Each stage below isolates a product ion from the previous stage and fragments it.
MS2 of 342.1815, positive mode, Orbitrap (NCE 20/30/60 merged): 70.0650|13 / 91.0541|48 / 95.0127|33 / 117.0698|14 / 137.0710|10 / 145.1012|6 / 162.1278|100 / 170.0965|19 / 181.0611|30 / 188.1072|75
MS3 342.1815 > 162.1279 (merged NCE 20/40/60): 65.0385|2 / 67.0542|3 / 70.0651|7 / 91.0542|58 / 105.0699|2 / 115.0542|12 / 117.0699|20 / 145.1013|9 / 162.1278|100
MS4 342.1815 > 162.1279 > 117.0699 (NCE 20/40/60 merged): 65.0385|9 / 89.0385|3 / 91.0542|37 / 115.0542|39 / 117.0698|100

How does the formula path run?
C19H24N3O3+ -(C8H8N2O3)-> C11H16N+ -(C2H7N)-> C9H9+
Adduct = [M+H]+
Formula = C19H23N3O3
Smiles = O=C(NCCNC(=O)N1CCCC1Cc1ccccc1)c1ccco1
